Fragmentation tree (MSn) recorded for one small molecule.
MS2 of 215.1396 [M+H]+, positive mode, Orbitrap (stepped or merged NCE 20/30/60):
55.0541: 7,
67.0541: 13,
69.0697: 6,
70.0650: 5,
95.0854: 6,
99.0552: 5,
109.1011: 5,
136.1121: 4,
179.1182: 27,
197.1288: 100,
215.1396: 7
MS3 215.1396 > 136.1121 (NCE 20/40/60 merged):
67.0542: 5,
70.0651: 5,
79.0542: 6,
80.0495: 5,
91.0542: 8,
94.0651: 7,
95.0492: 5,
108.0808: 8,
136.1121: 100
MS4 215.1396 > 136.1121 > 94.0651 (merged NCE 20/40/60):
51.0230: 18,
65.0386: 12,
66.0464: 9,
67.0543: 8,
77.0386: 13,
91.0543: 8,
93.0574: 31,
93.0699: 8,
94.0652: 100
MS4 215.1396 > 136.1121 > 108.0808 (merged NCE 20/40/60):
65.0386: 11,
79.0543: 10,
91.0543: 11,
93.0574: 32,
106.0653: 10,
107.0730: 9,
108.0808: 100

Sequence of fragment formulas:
C10H19N2O3+ -(CH5NO3)-> C9H14N+ -(C3H6)-> C6H8N+
C10H19N2O3+ -(CH5NO3)-> C9H14N+ -(C2H4)-> C7H10N+
FORMULA: C10H18N2O3
CLASS: Fatty Acyls / Fatty acids and conjugates
NP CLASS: Alkaloids; Histidine alkaloids
SMILES: CC1NC(=O)NC1CCCCCC(=O)O
NAME: d-Desthiobiotin
MAIN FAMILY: Enterobacteriaceae
